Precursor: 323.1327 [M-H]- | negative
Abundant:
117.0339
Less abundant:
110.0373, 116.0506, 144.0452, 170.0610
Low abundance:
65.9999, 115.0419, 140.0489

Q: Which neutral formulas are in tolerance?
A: C15H18F2N4O2 (+0.6 ppm), C15H21FN4OS (-6.3 ppm), C13H24O9 (-6.3 ppm), C17H21FO5 (+8.3 ppm), C14H26Cl2N2O2 (+8.8 ppm); 44 CHNOPSFCl formulas within 10 ppm
Q: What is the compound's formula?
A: C15H18F2N4O2
Q: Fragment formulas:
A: 170.0610 C11H8NO-; 144.0452 C9H6NO-; 140.0489 C10H6N-; 117.0339 C8H5O-; 116.0506 C8H6N-
Q: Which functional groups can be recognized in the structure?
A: amide, benzene ring
Q: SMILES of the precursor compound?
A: CN(C)c1noc(CCC(=O)NC(c2ccccc2)C(F)F)n1
Q: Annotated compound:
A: N-(2,2-difluoro-1-phenylethyl)-3-[3-(dimethylamino)-1,2,4-oxadiazol-5-yl]propanamide
Q: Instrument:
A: Bruker timsTOF Pro 2
Q: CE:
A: 60 eV
Q: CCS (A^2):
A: 181.0
